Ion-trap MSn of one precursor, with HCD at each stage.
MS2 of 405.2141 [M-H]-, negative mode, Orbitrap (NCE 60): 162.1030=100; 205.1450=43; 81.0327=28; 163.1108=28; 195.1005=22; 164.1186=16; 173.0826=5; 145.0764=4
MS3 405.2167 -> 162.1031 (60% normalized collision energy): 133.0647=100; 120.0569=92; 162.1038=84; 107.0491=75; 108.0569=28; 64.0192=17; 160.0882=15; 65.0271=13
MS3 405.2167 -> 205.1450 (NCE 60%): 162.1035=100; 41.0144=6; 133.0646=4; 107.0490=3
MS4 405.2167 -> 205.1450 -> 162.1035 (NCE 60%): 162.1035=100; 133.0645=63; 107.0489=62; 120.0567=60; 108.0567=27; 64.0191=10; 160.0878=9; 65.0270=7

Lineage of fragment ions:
C21H25N8O- -(C12H13N5O)-> C9H12N3-
C21H25N8O- -(C10H8N4O)-> C11H17N4- -(C2H5N)-> C9H12N3-
What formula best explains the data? C21H26N8O. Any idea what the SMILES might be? CC1c2nnc(C3CCCC3)n2CCN1C(=O)Nc1ccn(Cc2ccncc2)n1.
